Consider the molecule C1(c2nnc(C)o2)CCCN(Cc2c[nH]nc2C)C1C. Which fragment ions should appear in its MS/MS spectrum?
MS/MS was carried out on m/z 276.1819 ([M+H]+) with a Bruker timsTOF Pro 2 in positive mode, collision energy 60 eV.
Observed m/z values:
+++, > 30 % | 95.0607 [C5H7N2+]	139.0874 [C7H11N2O+]
++, 5–30 % | 66.0339 [C4H4N+]	68.0500 [C4H6N+]	97.0765 [C5H9N2+]
+, ≤ 5 % | 80.0493 [C5H6N+]	111.0556 [C5H7N2O+]	141.0922
Collision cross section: 164.3
